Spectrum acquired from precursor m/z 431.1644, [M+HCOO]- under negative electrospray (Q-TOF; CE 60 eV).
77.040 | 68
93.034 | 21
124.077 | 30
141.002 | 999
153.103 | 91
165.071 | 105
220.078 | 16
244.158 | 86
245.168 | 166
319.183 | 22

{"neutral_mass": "386.1664", "formula": "C21H26N2O3S", "fragments": "153.103 C8H13N2O-, 141.002 C6H5O2S-, 77.040 C6H5-", "groups": "amide, sulfone, primary amine, benzene ring, piperidine", "smiles": "CC1CCCN(C(=O)c2cccc(CS(=O)(=O)c3ccccc3)c2)C1CN"}
